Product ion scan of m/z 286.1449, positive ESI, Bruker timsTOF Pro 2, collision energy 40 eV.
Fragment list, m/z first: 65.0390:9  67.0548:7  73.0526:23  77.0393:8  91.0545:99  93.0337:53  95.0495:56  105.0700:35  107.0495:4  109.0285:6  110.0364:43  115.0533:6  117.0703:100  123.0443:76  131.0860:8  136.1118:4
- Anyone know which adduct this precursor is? [M+H]+
- Uncharged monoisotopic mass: 285.1365
- Which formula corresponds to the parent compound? C17H19NO3
- Marker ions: 91.0545 = benzyl/tropylium, 77.0393 = phenyl
- Top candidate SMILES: O=C(COc1ccc(O)cc1)NCCCc1ccccc1
- Which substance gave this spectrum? 2-(4-hydroxyphenoxy)-N-(3-phenylpropyl)acetamide
